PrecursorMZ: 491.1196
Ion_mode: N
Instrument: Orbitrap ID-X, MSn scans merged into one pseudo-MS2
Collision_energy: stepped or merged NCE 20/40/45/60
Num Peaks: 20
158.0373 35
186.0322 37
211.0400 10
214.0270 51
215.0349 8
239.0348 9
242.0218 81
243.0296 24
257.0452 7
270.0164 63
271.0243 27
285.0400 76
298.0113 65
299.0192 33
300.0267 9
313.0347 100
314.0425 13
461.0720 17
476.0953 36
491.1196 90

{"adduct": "[M-H]-", "formula": "C23H24O12", "name": "3-(beta-D-Glucopyranosyloxy)-1,7-dihydroxy-2,8-dimethoxy-6-methyl-9,10-anthracenedione", "smiles": "c12cc(C)c(O)c(OC)c1C(=O)c1c(cc(OC3OC(CO)C(O)C(O)C3O)c(OC)c1O)C2=O", "main_genus": "Senna"}
